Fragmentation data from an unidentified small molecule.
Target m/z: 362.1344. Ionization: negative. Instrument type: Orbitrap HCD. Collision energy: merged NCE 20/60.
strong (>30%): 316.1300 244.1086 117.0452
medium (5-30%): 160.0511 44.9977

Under [M+HCOO]-, neutral M equals 362.1344 - 44.9982 = 317.1362 Da.
Candidates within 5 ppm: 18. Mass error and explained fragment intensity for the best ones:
C13H23ClF3NO2 -2.3 ppm, 77%
C14H21F2N3OS -3.6 ppm, 76%
C16H19N3O4 -4.3 ppm, 100%
Evidence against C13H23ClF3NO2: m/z 117.0452 is matched only by C7H5N2- from C16H19N3O4.
Formula C16H19N3O4 matches the most product ion signal (-4.3 ppm, 9 rings plus double bonds).
Main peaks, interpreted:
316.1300 C16H18N3O4-, loss of formic acid from the adduct (CH2O2)
244.1086 C13H14N3O2-, loss of C4H6O4
160.0511 C8H6N3O-, loss of C9H14O5
117.0452 C7H5N2-, loss of C10H15NO6
44.9977 CHO2-, loss of C16H19N3O4
Observed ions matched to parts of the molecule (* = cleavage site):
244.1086 *N(CC1CCCO1)C(=O)c1ccc2[nH]ncc2c1
160.0511 *N(*)C(=O)c1ccc2[nH]ncc2c1
117.0452 *c1ccc2[nH]ncc2c1
The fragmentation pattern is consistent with O=C(O)CCN(CC1CCCO1)C(=O)c1ccc2[nH]ncc2c1, formula C16H19N3O4.
